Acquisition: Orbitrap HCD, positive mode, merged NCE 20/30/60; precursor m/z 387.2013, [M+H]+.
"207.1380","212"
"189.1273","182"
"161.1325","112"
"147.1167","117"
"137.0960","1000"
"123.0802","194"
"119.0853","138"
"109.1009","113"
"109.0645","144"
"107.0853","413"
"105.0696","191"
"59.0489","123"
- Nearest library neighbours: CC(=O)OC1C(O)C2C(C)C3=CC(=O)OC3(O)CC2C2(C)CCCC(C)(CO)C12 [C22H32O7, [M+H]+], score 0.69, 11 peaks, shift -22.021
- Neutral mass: 386.1941
- What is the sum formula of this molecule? C19H30O8
